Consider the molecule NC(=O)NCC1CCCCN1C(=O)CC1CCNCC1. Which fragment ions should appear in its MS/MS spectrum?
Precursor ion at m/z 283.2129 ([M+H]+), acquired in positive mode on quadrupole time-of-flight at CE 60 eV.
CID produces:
|| mz || I(rel) ||
|| 79.0553 || 3 ||
|| 80.0509 || 16 ||
|| 81.0710 || 8 ||
|| 82.0665 || 100 ||
|| 83.0509 || 7 ||
|| 98.0976 || 60 ||
|| 115.1240 || 4 ||
|| 126.0926 || 7 ||
|| 141.1031 || 3 ||
